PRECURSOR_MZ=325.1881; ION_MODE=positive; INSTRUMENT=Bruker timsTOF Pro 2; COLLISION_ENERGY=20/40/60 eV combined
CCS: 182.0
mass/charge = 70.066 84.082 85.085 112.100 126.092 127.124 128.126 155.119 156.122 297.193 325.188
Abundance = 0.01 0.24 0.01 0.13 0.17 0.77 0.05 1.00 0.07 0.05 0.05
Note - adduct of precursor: [M+H]+
What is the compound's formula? C15H24N4O4
Can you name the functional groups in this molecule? lactam; methoxy; tertiary amine; piperazine
Proposed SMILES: COC1(c2nnc(CN3CCN(C)C(=O)C3(C)C)o2)CCOC1
